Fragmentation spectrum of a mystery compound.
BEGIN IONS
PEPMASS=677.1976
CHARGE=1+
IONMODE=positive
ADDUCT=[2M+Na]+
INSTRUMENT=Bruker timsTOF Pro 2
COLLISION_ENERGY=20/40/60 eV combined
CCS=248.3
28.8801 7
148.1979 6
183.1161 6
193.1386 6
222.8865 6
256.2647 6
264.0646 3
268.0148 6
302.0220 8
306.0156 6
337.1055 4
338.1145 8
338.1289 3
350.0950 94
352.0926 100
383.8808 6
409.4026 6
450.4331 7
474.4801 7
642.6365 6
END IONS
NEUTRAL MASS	327.1037
PRECURSOR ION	C32H38Cl2F2N2NaO6+
FRAGMENTS	268.0148 C10H9ClFNNaO3+
FORMULA	C16H19ClFNO3
RDBE	7
GROUPS	ester, amide, benzene ring, aryl fluoride, aryl chloride
SMILES	O=C(CCNC(=O)c1ccc(Cl)cc1F)OC1CCCCC1
NAME	cyclohexyl 3-[(4-chloro-2-fluorophenyl)formamido]propanoate
